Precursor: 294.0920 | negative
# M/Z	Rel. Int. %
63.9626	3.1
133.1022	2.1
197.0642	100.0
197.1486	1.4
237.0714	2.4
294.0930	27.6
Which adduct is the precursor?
[M-H]-
State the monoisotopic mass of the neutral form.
295.0991
Neutral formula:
C13H17N3O3S
Ion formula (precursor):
C13H16N3O3S-
Peak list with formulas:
197.0642 C10H13O2S-, 63.9626 O2S-
Which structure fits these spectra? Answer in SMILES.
Cc1nc(NS(=O)(=O)c2ccccc2C(C)(C)C)no1
Which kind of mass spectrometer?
Bruker timsTOF Pro 2
Collision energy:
20/40/60 eV combined
Collision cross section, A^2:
166.5
